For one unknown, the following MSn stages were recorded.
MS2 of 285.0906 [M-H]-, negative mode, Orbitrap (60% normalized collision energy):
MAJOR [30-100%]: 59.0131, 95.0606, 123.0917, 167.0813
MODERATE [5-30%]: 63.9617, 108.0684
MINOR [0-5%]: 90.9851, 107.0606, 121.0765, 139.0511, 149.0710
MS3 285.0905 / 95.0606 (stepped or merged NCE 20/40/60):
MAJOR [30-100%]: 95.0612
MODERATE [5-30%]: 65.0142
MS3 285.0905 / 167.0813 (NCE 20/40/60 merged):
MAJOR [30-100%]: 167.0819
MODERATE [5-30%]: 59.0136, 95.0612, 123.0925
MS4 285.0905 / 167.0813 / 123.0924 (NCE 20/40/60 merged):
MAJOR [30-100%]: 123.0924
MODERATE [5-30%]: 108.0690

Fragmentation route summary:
C12H17N2O4S-, minus C7H10O4S gives C5H7N2-
FORMULA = C12H18N2O4S
SMILES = Cc1nn(C2CCS(=O)(=O)C2)c(C)c1CCC(=O)O
